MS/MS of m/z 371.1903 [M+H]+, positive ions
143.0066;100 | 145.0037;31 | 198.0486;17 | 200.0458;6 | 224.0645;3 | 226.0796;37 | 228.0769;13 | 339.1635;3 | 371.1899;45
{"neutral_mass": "370.1823", "formula": "C19H28ClFN2O2", "precursor_ion": "C19H29ClFN2O2+", "smiles": "C1CC(CNC2CCN(Cc3c(F)cccc3Cl)CC2)(OC)CCO1", "instrument": "Bruker timsTOF Pro 2", "collision_energy": "stepped 20/40/60 eV", "ccs": "181.2"}
